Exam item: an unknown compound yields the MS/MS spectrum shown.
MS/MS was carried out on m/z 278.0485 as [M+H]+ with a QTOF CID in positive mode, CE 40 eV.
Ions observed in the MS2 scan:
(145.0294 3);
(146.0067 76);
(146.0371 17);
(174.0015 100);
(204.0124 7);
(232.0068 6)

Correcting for [M+H]+, the parent compound comes out at 278.0485 - 1.0073 = 277.0412 Da.
Mass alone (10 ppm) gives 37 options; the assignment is C13H11NO4S, error +1.2 ppm, RDBE 9.
Proposed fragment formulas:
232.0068 C11H6NO3S+, loss of ethanol (C2H6O)
204.0124 C10H6NO2S+, loss of C3H6O2 (methyl acetate or propionic acid)
174.0015 C9H4NOS+, loss of C4H8O3
146.0067 C8H4NS+, loss of C5H8O4
Which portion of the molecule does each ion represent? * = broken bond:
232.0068 *C(=O)c1nc(-c2ccc3c(c2)OCO3)cs1
204.0124 *c1nc(-c2ccc3c(c2)OCO3)cs1
What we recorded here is ethyl 4-(1,3-dioxaindan-5-yl)-1,3-thiazole-2-carboxylate, with formula C13H11NO4S and SMILES s1cc(-c2ccc3c(c2)OCO3)nc1C(=O)OCC.
